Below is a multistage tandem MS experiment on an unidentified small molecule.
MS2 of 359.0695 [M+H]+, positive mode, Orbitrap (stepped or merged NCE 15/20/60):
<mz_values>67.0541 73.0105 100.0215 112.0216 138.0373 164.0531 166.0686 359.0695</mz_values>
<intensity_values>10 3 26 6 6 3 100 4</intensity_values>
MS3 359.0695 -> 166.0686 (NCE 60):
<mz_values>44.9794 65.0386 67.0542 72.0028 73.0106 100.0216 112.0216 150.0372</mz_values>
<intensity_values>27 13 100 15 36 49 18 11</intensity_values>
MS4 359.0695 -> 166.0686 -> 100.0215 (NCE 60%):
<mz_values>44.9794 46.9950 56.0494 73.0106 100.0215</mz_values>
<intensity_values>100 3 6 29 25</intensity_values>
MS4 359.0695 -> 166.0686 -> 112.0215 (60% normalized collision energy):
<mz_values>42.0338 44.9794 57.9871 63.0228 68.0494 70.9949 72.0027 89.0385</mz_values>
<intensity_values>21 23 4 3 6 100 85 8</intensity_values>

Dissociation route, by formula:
C15H17F2N2O2S2+ -(C6H5F2NO2S)-> C9H12NS+ -(C5H6)-> C4H6NS+
C15H17F2N2O2S2+ -(C6H5F2NO2S)-> C9H12NS+ -(C4H6)-> C5H6NS+
- Formula: C15H16F2N2O2S2
- Structure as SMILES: Cc1csc(C2(NS(=O)(=O)c3c(F)cccc3F)CCCC2)n1
